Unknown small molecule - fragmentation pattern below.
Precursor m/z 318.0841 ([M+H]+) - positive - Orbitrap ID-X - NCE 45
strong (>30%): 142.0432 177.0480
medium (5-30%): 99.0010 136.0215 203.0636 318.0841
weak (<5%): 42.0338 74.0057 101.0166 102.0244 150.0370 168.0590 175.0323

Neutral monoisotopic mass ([M+H]+): 318.0841 - 1.0073 = 317.0768 Da
The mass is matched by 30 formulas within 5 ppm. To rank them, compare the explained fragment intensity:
C14H15N5S2 -0.2 ppm, 100%
C11H13F2N5O2S +3.2 ppm, 100%
C11H16FN5OS2 -3.8 ppm, 100%
C16H16ClN3S +4.7 ppm, 100%
Coverage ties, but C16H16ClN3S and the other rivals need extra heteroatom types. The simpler C14H15N5S2 is right (-0.2 ppm; RDBE 10).
So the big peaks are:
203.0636 C11H11N2S+, loss of C3H5N3S
177.0480 C9H9N2S+, loss of C5H7N3S
168.0590 C7H10N3S+, loss of C7H6N2S
142.0432 C5H8N3S+, loss of C9H8N2S
136.0215 C7H6NS+, loss of C7H10N4S
101.0166 C3H5N2S+, loss of C11H11N3S
99.0010 C3H3N2S+, loss of C11H13N3S
42.0338 C2H4N+, loss of C12H12N4S2
Compound: n1nc(N2CCN(c3nsc4ccccc34)CC2)sc1C; Formula: C14H15N5S2
